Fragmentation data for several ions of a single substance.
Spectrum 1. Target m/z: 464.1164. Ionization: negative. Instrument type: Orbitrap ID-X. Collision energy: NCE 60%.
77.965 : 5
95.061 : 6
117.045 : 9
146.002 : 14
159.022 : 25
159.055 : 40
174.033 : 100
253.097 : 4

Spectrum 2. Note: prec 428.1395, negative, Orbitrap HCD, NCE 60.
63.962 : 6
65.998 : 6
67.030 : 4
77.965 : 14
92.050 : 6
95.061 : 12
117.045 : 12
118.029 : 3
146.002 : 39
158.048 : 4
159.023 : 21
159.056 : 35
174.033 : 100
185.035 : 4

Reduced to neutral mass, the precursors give 429.1470 from 464.1164 as [M+Cl]-, 429.1468 from 428.1395 as [M-H]-.
Molecular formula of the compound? C20H23N5O4S. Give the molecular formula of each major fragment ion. from the [M+Cl]- precursor, 95.061 C5H7N2-; 77.965 NO2S-. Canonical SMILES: CCn1cnc(S(=O)(=O)N2CCC(C(=O)Nc3cccc(-c4ccno4)c3)CC2)c1. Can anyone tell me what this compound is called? 1-[(1-ETHYL-1H-IMIDAZOL-4-YL)SULFONYL]-N-[3-(1,2-OXAZOL-5-YL)PHENYL]PIPERIDINE-4-CARBOXAMIDE.
